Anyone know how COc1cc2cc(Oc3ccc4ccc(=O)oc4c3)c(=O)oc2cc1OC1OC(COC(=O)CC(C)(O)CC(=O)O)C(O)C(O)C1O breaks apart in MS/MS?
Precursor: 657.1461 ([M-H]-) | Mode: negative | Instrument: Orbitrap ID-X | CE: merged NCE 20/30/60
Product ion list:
57.0342 15 C3H5O-
59.0134 4 C2H3O2-
99.0447 23 C5H7O2-
101.0239 5 C4H5O3-
125.0239 18 C6H5O3-
135.0088 4 C7H3O3-
161.0242 10 C9H5O3-
163.0035 71
190.9981 95
206.0220 4 C10H6O5-
252.0419 5
305.0854 10
336.0255 27 C18H8O7-
351.0484 100 C19H11O7-
364.0553 3
393.0594 5 C21H13O8-
